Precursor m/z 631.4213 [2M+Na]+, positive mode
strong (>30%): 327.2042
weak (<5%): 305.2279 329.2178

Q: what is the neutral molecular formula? C18H28N2O2. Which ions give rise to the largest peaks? 327.2042 C18H28N2NaO2+. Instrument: Bruker timsTOF Pro 2. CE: stepped 20/40/60 eV. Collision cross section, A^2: 258.9.
